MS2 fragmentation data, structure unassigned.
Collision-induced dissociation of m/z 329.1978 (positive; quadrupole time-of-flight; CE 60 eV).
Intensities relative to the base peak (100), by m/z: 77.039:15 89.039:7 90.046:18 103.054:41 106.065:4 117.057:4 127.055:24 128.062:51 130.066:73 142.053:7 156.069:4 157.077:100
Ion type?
[M+H]+
Deduce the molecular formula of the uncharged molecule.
C18H24N4O2
Give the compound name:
2-methoxy-N-(1-{[4-(1H-pyrazol-1-yl)phenyl]methyl}piperidin-4-yl)acetamide
Annotation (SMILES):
COCC(=O)NC1CCN(Cc2ccc(-n3cccn3)cc2)CC1
